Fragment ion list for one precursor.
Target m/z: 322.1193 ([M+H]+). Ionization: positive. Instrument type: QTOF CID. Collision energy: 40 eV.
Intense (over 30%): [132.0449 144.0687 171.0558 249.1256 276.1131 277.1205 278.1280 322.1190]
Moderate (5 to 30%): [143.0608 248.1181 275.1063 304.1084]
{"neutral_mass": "321.1113", "formula": "C18H15N3O3", "rdbe": "13", "smiles": "O=C(O)Cc1cccc(NC(=O)c2ccc(-n3ccnc3)cc2)c1"}
